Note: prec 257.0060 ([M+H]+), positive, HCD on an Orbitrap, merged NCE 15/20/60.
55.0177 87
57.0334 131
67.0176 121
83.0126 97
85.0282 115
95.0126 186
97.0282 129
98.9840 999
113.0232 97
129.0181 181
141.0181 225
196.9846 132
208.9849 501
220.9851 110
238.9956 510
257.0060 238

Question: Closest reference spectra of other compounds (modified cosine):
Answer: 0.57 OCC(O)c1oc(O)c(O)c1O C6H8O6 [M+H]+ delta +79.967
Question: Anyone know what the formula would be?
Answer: C6H9O9P
Question: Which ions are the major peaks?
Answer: 238.9956 C6H8O8P+; 208.9849 C5H6O7P+; 98.9840 H4O4P+
Question: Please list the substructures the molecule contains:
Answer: lactone; alcohol; phosphate
Question: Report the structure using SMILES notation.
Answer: C1(O)=C(OP(=O)(O)O)C(=O)OC1C(O)CO
Question: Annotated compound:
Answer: L-Ascorbic acid 2-phosphate
